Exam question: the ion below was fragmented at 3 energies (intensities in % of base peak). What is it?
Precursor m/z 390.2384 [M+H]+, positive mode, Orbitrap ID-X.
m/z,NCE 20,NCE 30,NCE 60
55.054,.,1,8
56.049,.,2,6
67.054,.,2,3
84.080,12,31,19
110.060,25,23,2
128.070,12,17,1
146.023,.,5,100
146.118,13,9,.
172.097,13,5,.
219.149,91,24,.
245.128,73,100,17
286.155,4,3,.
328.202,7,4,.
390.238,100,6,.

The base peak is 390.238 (C21H32N3O4+) when the collision energy is low and 146.023 (C8H4NO2+) when it is high.
Fragments	245.128 C14H17N2O2+; 219.149 C13H19N2O+; 172.097 C8H14NO3+; 146.118 C7H16NO2+; 146.023 C8H4NO2+; 128.070 C6H10NO2+; 110.060 C6H8NO+; 84.080 C5H10N+
Formula	C21H31N3O4
Smiles	N1(C(=O)c2ccc(NC(=O)N3CCC(OCCO)CC3)cc2)CCCCCC1
